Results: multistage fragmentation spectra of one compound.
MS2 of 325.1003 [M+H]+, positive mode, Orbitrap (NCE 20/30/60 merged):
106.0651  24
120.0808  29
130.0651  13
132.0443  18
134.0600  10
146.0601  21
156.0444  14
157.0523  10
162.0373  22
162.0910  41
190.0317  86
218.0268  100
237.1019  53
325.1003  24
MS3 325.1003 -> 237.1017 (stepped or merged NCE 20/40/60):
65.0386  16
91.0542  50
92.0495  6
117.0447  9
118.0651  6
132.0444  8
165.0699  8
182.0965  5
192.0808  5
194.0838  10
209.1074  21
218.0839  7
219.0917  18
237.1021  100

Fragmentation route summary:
C18H17N2O2S+ -(C3H4OS)-> C15H13N2O+
Formula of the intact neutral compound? C18H16N2O2S. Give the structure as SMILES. Cc1ccc(N2C(=O)CCSC23C(=O)Nc2ccccc23)cc1.
